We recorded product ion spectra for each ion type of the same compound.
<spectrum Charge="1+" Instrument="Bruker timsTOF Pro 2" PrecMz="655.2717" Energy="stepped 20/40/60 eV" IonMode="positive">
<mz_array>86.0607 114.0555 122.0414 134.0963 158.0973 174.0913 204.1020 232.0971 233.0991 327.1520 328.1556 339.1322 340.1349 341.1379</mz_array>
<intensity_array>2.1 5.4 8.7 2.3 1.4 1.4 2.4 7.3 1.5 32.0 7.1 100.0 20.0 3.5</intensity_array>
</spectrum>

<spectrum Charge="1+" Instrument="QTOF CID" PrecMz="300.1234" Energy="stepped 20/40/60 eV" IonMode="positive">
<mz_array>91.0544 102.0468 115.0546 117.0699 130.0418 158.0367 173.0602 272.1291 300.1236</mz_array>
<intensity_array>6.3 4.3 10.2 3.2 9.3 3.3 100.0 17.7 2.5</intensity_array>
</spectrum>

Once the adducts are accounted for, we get 316.1412 from 655.2717 as [2M+Na]+; 316.1427 from 300.1234 as [M+H-NH3]+.
- State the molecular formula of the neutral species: C17H20N2O4
- Peak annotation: from the [2M+Na]+ precursor, 339.1322 C17H20N2NaO4+; 232.0971 C13H14NO3+; 114.0555 C5H8NO2+
- Compound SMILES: CCc1ccc2occ(C(=O)N3CCOC(C)C3C(N)=O)c2c1
